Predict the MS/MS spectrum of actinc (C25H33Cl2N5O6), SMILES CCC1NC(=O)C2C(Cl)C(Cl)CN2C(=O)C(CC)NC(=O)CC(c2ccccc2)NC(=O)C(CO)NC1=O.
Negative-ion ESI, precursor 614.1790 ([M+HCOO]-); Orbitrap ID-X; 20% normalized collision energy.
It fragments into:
MAJOR (over 30%) | 281.1244; 496.2187
MODERATE (5 to 30%) | 251.1140; 177.0668; 263.1139; 318.1441; 249.1236; 532.1954; 319.1396; 343.1391; 280.1292; 232.0971
MINOR (up to 5%) | 214.0868; 466.2072; 196.0725; 317.1481
